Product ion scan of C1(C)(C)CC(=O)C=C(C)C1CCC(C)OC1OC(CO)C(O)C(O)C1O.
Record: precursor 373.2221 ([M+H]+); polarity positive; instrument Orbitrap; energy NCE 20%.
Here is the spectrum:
211.170 <100>
193.159 <87>
135.117 <61>
175.149 <43>
109.101 <31>
119.086 <26>
133.101 <7>
95.086 <5>
121.101 <4>
137.096 <4>
151.148 <3>
149.133 <2>
